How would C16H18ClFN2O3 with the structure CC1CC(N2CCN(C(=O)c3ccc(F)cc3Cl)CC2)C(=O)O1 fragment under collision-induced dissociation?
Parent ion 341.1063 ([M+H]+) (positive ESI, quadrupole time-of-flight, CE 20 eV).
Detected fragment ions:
341.107 100 C16H19ClFN2O3+
156.986 71 C7H3ClFO+
299.060 50 C13H13ClFN2O3+
255.070 13 C12H13ClFN2O+
298.064 6 C14H14ClFNO3+
183.113 5 C9H15N2O2+
200.028 4 C9H8ClFNO+
167.118 4 C9H15N2O+
